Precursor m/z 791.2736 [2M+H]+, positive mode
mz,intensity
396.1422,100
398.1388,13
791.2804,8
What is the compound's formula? C18H25N3O3S2. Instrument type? Bruker timsTOF Pro 2. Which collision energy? 20 eV. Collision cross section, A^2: 269.8.
